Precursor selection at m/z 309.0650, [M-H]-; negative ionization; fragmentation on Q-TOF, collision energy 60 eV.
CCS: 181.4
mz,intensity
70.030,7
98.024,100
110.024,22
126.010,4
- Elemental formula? C14H15ClN2O4
- Name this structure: 3-{[1-(4-chlorophenyl)-5-oxopyrrolidin-3-yl]formamido}propanoic acid
- Output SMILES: O=C(O)CCNC(=O)C1CC(=O)N(c2ccc(Cl)cc2)C1
